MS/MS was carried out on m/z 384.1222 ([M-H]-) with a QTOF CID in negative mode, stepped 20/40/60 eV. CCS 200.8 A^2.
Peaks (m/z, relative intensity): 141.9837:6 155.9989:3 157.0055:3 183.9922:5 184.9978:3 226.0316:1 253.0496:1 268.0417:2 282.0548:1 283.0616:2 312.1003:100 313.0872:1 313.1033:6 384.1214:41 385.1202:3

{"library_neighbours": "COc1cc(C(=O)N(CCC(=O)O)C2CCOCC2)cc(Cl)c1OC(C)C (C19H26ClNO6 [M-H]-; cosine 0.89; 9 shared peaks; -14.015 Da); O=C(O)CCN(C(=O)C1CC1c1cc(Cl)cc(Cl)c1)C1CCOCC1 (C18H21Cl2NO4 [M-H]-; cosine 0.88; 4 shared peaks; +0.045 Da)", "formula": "C18H24ClNO6", "smiles": "CCOc1c(Cl)cc(C(=O)N(CCC(=O)O)C2CCOCC2)cc1OC"}
